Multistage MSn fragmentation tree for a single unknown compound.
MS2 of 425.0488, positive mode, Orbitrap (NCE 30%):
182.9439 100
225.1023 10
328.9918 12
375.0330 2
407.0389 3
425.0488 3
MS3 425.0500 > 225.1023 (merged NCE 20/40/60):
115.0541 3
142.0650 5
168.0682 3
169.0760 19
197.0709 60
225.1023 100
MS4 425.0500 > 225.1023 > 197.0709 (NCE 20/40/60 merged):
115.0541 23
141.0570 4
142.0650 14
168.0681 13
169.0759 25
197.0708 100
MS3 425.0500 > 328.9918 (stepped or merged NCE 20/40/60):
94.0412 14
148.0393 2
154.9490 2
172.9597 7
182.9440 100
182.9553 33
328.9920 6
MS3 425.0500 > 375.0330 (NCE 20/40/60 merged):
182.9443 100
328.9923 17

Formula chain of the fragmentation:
C21H18BrN2O3+ -(C7H5BrO2)-> C14H13N2O+ -(C2H4)-> C12H9N2O+
C21H18BrN2O3+ -(C6H8O)-> C15H10BrN2O2+
C21H18BrN2O3+ -(C4H2)-> C17H16BrN2O3+
1. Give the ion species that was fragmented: [M+H]+
2. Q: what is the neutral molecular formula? C21H17BrN2O3
3. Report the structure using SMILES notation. O=C(Nc1ccc2c(c1)N(C(=O)c1ccco1)CCC2)c1ccccc1Br
